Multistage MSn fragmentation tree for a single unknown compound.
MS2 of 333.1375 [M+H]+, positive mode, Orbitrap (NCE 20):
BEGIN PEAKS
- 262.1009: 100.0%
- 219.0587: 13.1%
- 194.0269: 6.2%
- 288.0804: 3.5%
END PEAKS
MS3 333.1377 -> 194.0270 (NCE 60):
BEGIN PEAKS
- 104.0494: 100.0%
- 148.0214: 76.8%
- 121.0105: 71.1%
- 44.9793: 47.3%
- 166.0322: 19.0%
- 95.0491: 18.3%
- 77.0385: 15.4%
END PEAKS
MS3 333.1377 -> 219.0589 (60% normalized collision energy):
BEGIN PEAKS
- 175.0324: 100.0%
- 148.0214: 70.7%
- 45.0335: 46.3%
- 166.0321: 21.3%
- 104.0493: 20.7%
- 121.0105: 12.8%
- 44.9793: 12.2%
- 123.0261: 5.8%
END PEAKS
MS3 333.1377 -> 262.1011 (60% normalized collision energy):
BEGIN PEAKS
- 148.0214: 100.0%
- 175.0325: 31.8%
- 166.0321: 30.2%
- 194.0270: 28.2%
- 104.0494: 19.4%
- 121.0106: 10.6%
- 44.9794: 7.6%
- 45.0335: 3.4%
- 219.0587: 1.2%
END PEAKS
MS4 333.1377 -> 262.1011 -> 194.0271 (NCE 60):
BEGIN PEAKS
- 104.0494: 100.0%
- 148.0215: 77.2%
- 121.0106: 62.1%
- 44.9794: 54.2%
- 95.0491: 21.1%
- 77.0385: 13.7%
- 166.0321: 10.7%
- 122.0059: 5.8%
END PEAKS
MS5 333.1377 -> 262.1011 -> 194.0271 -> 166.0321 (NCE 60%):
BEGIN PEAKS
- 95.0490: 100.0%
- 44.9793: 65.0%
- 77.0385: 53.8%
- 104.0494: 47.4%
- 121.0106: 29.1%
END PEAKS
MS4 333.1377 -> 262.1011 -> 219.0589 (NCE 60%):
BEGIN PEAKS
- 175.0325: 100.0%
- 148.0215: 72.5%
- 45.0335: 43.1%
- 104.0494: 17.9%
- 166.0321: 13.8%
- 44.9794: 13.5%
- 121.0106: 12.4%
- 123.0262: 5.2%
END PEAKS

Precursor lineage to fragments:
C16H21N4O2S+ -(C5H10N2O)-> C11H11N2OS+
C16H21N4O2S+ -(C3H5NO)-> C13H16N3OS+ -(C2H5N)-> C11H11N2OS+
Formula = C16H20N4O2S
Smiles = CCNC(=O)N1CCN(C(=O)c2nsc3ccc(C)cc23)CC1
